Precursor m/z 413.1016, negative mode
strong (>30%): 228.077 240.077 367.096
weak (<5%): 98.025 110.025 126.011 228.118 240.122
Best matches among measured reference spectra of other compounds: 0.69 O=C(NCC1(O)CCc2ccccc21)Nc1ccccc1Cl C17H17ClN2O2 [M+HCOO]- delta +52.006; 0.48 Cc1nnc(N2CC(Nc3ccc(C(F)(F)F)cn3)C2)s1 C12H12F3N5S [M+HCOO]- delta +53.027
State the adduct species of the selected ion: [M+HCOO]-
Formulas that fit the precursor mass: C25H17FS (-0.3 ppm), C19H17ClN4O2 (-1.6 ppm), C14H17ClF4N4O (+1.9 ppm), C15H18FN4O4P (-4.3 ppm); 69 CHNOPSFCl formulas within 5 ppm
State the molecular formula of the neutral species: C19H17ClN4O2
Report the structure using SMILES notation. O=C1CC(C(=O)NCc2nc3ccccc3[nH]2)CN1c1ccc(Cl)cc1
What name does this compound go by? N-[(1H-1,3-benzodiazol-2-yl)methyl]-1-(4-chlorophenyl)-5-oxopyrrolidine-3-carboxamide
MS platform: Orbitrap ID-X
Collision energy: 20% (normalized)
